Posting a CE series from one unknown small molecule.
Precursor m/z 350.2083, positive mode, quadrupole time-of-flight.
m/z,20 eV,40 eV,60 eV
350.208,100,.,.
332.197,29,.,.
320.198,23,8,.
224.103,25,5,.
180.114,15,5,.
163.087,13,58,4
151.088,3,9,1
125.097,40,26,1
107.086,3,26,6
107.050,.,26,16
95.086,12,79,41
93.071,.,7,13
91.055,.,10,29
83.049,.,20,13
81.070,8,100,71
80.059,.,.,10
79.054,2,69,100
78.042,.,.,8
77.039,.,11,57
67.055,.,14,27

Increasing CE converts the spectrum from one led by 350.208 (C18H28N3O4+) to one led by 79.054 (C6H7+).
ADDUCT: [M+H]+
FORMULA: C18H27N3O4
SMILES: Cc1noc(C2CC(O)C(CNC(=O)C3(C4CC4)CCOCC3)C2)n1
